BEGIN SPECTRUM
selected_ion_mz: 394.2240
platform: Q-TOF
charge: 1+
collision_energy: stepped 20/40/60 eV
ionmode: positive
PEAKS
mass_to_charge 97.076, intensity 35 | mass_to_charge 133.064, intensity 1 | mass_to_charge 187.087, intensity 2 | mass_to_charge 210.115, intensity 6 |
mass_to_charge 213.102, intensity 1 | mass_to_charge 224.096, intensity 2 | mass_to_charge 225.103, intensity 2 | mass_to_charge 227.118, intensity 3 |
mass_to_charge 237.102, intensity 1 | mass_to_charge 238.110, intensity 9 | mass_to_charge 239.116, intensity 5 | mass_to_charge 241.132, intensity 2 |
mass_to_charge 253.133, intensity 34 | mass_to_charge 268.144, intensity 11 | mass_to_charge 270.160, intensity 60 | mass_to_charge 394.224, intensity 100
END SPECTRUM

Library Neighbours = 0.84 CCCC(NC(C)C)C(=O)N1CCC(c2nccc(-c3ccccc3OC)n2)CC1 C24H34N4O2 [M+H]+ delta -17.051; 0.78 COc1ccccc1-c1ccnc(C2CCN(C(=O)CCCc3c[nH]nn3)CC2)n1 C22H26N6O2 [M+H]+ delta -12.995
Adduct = [M+H]+
Formula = C22H27N5O2
Precursor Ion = C22H28N5O2+
Fragments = 270.160 C16H20N3O+, 253.133 C16H17N2O+, 97.076 C5H9N2+
Smiles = COc1ccc(-c2ccnc(C3CCN(C(=O)C(N)CCCC#N)CC3)n2)cc1
